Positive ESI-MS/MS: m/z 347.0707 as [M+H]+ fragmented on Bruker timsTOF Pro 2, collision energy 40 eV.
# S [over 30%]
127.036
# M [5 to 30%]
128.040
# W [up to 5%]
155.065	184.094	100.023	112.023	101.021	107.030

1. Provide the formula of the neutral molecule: C14H16F2N2O2S2
2. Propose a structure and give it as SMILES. CCN(CCc1nccs1)S(=O)(=O)Cc1c(F)cccc1F
